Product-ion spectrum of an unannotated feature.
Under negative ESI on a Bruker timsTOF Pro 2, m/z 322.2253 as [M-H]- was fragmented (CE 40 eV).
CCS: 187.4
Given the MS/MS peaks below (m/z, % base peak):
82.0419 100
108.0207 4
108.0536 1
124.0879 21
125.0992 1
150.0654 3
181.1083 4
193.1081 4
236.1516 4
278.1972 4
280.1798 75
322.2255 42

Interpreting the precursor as [M-H]- gives M = 322.2253 + 1.0073, i.e. 323.2326 Da.
Neutral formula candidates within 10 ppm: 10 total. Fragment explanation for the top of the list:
C16H29N5O2 +1.4 ppm, 99%
C13H30FN5O3 -2.1 ppm, 83%
C14H28F3N5 +9.0 ppm, 65%
C11H27F2N9 -9.8 ppm, 90%
C16H29N5O2 explains m/z 278.1972 as C14H24N5O-, a fragment for which C11H27F2N9 has no subformula.
Fragment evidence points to C16H29N5O2; deviation +1.4 ppm, 5 rings plus double bonds.
Assigned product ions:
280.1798 C13H22N5O2-, loss of propene (C3H6)
193.1081 C9H13N4O-, loss of C7H15NO
181.1083 C8H13N4O-, loss of C8H15NO
124.0879 C6H10N3-, loss of C10H18N2O2
82.0419 C3H4N3-, loss of C13H24N2O2
We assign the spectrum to 2-[4-(2-hydroxypropyl)-3-methylpiperazin-1-yl]-N-[1-(propan-2-yl)-1H-pyrazol-5-yl]acetamide, formula C16H29N5O2, SMILES CC(O)CN1CCN(CC(=O)Nc2ccnn2C(C)C)CC1C.
